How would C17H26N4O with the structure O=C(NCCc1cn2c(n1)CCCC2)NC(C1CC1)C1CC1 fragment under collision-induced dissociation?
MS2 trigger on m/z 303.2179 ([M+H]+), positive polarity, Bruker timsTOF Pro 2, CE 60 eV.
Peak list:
S (>30%): m/z 107.0609 [C6H7N2+] / 136.1003 [C8H12N2+] / 149.1080 [C9H13N2+]
M (5-30%): m/z 108.0686 [C6H8N2+] / 121.0762 [C7H9N2+] / 192.1137 [C10H14N3O+]
W (<5%): m/z 77.0393 [C6H5+] / 79.0545 [C6H7+] / 80.0500 [C5H6N+] / 94.0529 [C5H6N2+] / 95.0614 [C5H7N2+] / 134.0841 [C8H10N2+] / 135.0923 [C8H11N2+]
